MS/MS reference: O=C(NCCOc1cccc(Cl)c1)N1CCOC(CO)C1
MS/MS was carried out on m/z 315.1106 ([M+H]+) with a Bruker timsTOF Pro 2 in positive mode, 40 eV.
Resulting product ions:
74.060 19 C3H8NO+
88.040 12 C3H6NO2+
88.077 21 C4H10NO+
100.076 32 C5H10NO+
113.072 11 C5H9N2O+
118.087 100 C5H12NO2+
144.067 13 C6H10NO3+
187.109 57 C8H15N2O3+
CCS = 172.0
